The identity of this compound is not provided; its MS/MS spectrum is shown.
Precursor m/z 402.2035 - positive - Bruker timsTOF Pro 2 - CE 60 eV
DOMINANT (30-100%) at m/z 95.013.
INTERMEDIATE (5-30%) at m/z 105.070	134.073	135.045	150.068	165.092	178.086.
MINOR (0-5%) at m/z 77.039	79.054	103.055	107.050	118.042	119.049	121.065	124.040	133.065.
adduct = [M+H]+
formula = C21H27N3O5
smiles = COc1ccc(CCNC(=O)NC2CCN(C(=O)c3ccoc3)CC2)cc1OC
